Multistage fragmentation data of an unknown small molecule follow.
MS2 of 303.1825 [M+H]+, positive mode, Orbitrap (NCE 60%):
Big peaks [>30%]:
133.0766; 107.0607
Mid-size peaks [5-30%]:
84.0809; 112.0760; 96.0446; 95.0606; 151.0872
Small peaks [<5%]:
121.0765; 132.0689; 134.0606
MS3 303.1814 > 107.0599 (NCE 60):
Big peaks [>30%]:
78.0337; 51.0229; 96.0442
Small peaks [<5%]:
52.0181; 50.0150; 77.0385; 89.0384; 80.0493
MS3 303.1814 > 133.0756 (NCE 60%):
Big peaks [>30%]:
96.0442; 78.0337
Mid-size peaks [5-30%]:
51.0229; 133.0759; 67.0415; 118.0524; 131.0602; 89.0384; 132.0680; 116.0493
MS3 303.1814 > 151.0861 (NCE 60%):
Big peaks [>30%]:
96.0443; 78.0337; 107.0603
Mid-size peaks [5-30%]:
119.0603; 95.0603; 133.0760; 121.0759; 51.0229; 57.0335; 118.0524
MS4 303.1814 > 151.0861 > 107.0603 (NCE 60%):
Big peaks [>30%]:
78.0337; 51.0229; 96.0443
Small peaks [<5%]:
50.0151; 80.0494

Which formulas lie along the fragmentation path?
C16H23N4O2+ -(C10H16N2O2)-> C6H7N2+
C16H23N4O2+ -(C8H14N2O2)-> C8H9N2+
C16H23N4O2+ -(C8H12N2O)-> C8H11N2O+ -(C2H4O)-> C6H7N2+
{"formula": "C16H22N4O2", "smiles": "C1(C(=O)NC2CN(c3ccccn3)C2)CCN(C(C)=O)CC1"}
